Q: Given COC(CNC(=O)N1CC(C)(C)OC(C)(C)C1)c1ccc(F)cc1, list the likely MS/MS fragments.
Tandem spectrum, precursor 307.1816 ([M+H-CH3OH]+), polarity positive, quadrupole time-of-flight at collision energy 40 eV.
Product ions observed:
{"m_z": [126.1288, 73.0663, 96.0811, 109.1036, 152.1105, 82.0662, 49.0198], "rel": [100, 72, 35, 28, 19, 18, 4], "ion": ["C8H16N+", "C4H9O+", "C6H10N+", "C8H13+", "", "C5H8N+", ""]}
Ion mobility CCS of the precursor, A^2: 174.5
